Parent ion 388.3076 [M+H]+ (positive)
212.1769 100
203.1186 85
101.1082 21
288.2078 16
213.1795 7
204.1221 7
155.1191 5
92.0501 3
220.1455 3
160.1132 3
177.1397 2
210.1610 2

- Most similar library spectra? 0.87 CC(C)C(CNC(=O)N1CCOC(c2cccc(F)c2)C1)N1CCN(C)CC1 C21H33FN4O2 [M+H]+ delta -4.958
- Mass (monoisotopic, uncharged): 387.2998
- Based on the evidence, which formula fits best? C22H37N5O
- Structural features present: tertiary amine; urea; pyridine; piperidine; piperazine
- Candidate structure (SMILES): C1CC(Cc2cccnc2)CCN1C(=O)NCC(C(C)C)N1CCN(C)CC1
- Instrument: Bruker timsTOF Pro 2
- CE: 40 eV
- Collision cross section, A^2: 197.7
